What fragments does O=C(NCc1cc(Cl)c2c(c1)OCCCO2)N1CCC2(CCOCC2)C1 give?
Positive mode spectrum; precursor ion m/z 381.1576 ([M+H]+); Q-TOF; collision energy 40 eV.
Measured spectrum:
strong (>30%): 168.103 197.037
medium (5-30%): 133.066 138.092 150.092 169.006
weak (<5%): 105.070 142.123
CCS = 196.3
